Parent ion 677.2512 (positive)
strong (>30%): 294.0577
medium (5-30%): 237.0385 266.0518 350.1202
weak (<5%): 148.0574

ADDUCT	[2M+Na]+
FORMULA	C14H16F3N5O
FRAGMENTS	350.1202 C14H16F3N5NaO+, 294.0577 C10H8F3N5NaO+
SMILES	CC(C)(C)n1nnc(C(=O)N(CC(F)F)c2ccc(F)cc2)n1
INSTRUMENT	Bruker timsTOF Pro 2
COLLISION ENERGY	60 eV
CCS	256.1
